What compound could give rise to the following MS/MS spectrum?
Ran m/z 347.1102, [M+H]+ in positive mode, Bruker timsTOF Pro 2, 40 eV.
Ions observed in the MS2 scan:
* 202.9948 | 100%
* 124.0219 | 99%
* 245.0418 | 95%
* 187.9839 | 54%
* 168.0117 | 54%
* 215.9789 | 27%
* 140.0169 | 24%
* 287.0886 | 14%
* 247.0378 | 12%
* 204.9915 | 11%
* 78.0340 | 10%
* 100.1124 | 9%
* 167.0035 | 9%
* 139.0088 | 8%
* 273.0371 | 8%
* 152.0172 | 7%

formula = C14H22N2O4S2
smiles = COC(=O)CSc1ccc(S(=O)(=O)N(C(C)C)C(C)C)cn1
